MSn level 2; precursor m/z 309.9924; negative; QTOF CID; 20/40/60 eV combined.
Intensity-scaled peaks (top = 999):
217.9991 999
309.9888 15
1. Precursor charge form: [M-H]-
2. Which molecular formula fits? C11H9ClF3NO2S
3. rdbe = 6
4. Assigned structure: FC(F)(F)c1cc(S(=O)(=O)CCCC#N)ccc1Cl
